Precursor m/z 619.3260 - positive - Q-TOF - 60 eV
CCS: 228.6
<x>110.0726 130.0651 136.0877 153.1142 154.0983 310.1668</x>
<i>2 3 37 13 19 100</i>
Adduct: [2M+H]+
Neutral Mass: 309.1590
Formula: C17H19N5O
Rdbe: 11
Smiles: Cc1nnc2n1CC(NC(=O)CCc1ccc(C#N)cc1)CC2
